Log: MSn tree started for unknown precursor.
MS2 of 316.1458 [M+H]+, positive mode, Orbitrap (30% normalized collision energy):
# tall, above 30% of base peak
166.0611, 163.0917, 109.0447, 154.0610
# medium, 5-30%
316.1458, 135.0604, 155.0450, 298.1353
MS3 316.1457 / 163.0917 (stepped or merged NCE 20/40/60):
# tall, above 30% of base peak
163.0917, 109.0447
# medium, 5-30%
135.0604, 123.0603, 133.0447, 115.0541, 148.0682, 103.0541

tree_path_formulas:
C17H19FN3O2+, minus C6H7N3O2 gives C11H12F+
Formula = C17H18FN3O2
Smiles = c1c(F)cccc1CC1CCCN1C(=O)c1ccnc(OC)n1
